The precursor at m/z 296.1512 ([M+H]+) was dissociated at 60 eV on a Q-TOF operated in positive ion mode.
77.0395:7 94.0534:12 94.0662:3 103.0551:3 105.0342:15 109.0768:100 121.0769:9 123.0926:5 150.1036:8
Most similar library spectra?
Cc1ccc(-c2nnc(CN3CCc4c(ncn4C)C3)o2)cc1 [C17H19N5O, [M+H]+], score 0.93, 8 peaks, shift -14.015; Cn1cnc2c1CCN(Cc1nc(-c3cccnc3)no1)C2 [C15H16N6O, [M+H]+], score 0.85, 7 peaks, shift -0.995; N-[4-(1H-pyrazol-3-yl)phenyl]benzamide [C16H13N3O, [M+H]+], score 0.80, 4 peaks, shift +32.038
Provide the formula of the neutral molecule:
C16H17N5O
Main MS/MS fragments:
150.1036 C8H12N3+, 121.0769 C7H9N2+, 109.0768 C6H9N2+, 94.0534 C5H6N2+, 77.0395 C6H5+
Interpret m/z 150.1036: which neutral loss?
C8H6N2O
Structure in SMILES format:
c1(-c2ccccc2)nnc(CN2CCc3c(ncn3C)C2)o1
